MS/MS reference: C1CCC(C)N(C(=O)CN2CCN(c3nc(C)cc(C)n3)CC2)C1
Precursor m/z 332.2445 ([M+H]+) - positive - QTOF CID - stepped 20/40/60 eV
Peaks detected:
# Abundant, over 30%
150.103 [C8H12N3+] / 176.119 [C10H14N3+] / 205.146 [C11H17N4+] / 332.245 [C18H30N5O+]
# Less abundant, 5 to 30%
82.065 [C5H8N+] / 107.061 [C6H7N2+] / 124.087 [C6H10N3+] / 148.088 [C8H10N3+] / 174.103 [C10H12N3+]
# Low abundance, up to 5%
109.077 [C6H9N2+] / 112.112 [C7H14N+] / 123.092 [C7H11N2+] / 136.088 [C7H10N3+] / 161.096 / 162.103 [C9H12N3+] / 190.122 [C12H16NO+]
Collision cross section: 192.3
